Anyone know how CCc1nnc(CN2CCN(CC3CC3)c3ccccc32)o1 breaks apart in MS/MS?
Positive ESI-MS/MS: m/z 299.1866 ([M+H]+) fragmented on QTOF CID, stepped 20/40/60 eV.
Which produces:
133.077(9)
145.077(11)
147.092(25)
157.077(8)
171.092(10)
172.101(10)
173.107(8)
185.108(23)
186.115(15)
188.131(20)
201.140(100)
CCS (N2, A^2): 169.8
